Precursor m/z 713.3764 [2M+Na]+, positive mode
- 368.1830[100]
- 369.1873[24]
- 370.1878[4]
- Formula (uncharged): C20H27NO4
- Can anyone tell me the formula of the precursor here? C40H54N2NaO8+
- Assign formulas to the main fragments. 368.1830 C20H27NNaO4+
- MS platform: Bruker timsTOF Pro 2
- Energy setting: 60 eV
- Collision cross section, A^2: 265.7
